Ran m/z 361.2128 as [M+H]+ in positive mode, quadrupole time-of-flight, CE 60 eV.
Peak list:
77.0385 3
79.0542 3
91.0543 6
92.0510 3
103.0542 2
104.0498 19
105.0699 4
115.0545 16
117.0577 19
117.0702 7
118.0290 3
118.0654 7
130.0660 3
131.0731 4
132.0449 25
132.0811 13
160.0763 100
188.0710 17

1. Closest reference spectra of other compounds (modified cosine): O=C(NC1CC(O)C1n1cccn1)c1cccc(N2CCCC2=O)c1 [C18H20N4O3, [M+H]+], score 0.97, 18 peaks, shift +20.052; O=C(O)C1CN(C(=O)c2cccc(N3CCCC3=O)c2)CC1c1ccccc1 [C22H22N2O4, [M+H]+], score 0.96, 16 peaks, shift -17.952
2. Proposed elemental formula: C20H28N2O4
3. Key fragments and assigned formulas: 188.0710 C11H10NO2+; 160.0763 C10H10NO+; 132.0449 C8H6NO+; 117.0577 C8H7N+; 104.0498 C7H6N+
4. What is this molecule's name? 1-[bis(propan-2-yl)carbamoyl]ethyl 3-(2-oxopyrrolidin-1-yl)benzoate
5. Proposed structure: CC(OC(=O)c1cccc(N2CCCC2=O)c1)C(=O)N(C(C)C)C(C)C
